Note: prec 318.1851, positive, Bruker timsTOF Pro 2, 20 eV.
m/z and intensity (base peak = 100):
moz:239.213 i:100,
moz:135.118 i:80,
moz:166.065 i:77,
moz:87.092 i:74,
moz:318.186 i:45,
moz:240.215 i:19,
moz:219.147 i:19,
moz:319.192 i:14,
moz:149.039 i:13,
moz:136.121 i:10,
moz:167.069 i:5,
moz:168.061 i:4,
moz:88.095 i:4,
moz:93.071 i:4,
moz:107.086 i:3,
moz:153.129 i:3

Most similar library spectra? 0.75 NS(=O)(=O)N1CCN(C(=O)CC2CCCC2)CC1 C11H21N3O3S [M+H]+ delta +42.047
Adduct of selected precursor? [M+H]+
Neutral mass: 317.1773
Formula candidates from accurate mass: C14H27N3O3S (+1.6 ppm), C19H24FNO2 (-4.0 ppm), C11H25F2N3O5 (+5.0 ppm), C14H27F4NS (-7.0 ppm), C9H25F2N7OS (-9.8 ppm); 20 CHNOPSFCl formulas within 10 ppm
Predicted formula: C14H27N3O3S
PRECURSOR_FORMULA: C14H28N3O3S+
2D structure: NS(=O)(=O)N1CCN(C(=O)CCCC2CCCCC2)CC1
